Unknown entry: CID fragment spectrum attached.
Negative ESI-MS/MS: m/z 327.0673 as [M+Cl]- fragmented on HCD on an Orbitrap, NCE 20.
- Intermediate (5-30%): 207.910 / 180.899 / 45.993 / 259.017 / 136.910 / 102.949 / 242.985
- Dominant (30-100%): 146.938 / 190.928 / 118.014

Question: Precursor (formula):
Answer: C15H17Cl2N2O2-
Question: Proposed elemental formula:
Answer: C15H17ClN2O2
Question: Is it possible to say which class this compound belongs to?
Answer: Benzenoids > Phenol ethers
Question: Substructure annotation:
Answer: ketone; benzene ring; imidazole; aryl chloride
Question: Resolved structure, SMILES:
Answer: CC(C)(C)C(=O)C(Oc1ccc(Cl)cc1)n1ccnc1
Question: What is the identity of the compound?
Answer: Climbazole
